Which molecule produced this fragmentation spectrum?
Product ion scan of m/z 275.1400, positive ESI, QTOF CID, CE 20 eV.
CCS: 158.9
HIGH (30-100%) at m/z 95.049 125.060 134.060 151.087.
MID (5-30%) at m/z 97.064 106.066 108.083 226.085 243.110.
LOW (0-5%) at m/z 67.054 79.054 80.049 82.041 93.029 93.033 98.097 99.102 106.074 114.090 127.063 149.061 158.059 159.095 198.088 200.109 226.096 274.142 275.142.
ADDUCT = [M+H]+
NEUTRAL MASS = 274.1317
PRECURSOR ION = C15H19N2O3+
FRAGMENTS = 151.087 C8H11N2O+; 134.060 C8H8NO+; 125.060 C7H9O2+; 106.066 C7H8N+; 95.049 C6H7O+
FORMULA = C15H18N2O3
RDBE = 8
GROUPS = amide; methoxy; furan
SMILES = COCC(NC(=O)c1cccn1C1CC1)c1ccco1
NAME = 1-cyclopropyl-N-[1-(furan-2-yl)-2-methoxyethyl]-1H-pyrrole-2-carboxamide
